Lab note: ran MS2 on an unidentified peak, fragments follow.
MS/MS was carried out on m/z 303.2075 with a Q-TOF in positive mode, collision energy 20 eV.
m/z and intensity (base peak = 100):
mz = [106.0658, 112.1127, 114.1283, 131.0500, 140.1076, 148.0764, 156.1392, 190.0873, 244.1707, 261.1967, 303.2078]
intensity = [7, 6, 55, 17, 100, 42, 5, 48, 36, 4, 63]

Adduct [M+H]+ -> M = 303.2075 - 1.0073 = 302.2002 Da
Only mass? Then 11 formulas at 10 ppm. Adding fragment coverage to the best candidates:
C15H27FN2O3 -1.1 ppm, 52%
C18H26N2O2 +2.6 ppm, 100%
C11H23FN8O +7.7 ppm, 67%
C15H30N2O2S -8.5 ppm, 52%
m/z 190.0873 fits C11H12NO2+ from C18H26N2O2 but has no sub-formula in C11H23FN8O.
Taking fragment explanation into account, C18H26N2O2 ranks highest (+2.6 ppm; RDBE 7).
Fragments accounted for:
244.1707 C16H22NO+, loss of C2H5NO
190.0873 C11H12NO2+, loss of C7H15N
148.0764 C9H10NO+, loss of C9H17NO
140.1076 C8H14NO+, loss of C10H13NO
114.1283 C7H16N+, loss of C11H11NO2
Pieces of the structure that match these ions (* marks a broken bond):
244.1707 *C(CC(=O)N1CCCCCCC1)c1ccccc1
190.0873 *C(=O)CC(NC(C)=O)c1ccccc1
148.0764 *C(NC(C)=O)c1ccccc1
140.1076 *C(=O)N1CCCCCCC1
The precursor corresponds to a C18H26N2O2 species with structure CC(=O)NC(CC(=O)N1CCCCCCC1)c1ccccc1.
